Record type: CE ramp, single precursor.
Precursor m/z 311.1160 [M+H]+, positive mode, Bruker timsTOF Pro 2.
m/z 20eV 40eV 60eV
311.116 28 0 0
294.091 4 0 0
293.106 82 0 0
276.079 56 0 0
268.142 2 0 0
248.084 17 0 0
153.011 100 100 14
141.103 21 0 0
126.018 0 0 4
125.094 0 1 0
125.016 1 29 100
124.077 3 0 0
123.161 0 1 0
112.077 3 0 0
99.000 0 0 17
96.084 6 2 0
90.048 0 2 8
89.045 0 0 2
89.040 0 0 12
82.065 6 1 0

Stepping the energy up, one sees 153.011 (C8H6ClO+) lose its lead to 125.016 (C7H6Cl+).
Formula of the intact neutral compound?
C15H19ClN2O3
Predicted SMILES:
Cc1ccc(Cl)cc1C(=O)N1CCCC(O)(CC(N)=O)C1
Which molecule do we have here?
2-[1-(5-chloro-2-methylbenzoyl)-3-hydroxypiperidin-3-yl]acetamide
